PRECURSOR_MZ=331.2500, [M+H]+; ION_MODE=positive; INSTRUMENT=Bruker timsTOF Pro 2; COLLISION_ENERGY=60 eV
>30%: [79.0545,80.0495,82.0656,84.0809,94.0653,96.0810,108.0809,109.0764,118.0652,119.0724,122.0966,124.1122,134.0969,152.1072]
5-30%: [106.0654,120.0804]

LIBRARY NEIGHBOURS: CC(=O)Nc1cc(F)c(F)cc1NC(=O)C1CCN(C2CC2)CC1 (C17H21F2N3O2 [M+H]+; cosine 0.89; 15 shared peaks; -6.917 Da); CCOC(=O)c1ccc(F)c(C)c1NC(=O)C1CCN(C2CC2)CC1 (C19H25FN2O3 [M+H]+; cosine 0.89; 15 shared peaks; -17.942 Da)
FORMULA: C19H30N4O
PRECURSOR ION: C19H31N4O+
DIAGNOSTIC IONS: 84.0809 = tetrahydropyridinium (piperidine type)
RDBE: 7
SMILES: CCn1cc(C2CCN(C(=O)C3CCN(C4CC4)CC3)CC2)cn1
